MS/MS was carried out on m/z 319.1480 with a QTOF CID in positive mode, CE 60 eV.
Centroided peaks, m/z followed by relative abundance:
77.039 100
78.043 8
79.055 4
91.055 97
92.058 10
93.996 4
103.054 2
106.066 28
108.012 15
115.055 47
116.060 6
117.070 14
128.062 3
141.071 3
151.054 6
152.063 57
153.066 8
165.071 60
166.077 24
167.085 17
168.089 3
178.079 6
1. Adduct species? [M+H]+
2. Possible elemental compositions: C17H22N2O2S (+1.6 ppm), C14H20F6O (-3.5 ppm), C14H26N2O2S2 (-8.9 ppm); 45 CHNOPSFCl formulas within 10 ppm
3. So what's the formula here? C17H22N2O2S
4. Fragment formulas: 167.085 C5H15N2O2S+; 165.071 C13H9+; 117.070 C9H9+; 115.055 C9H7+; 108.012 C2H6NO2S+; 91.055 C7H7+; 79.055 C6H7+; 77.039 C6H5+
5. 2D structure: CN(C)S(=O)(=O)NCCC(c1ccccc1)c1ccccc1
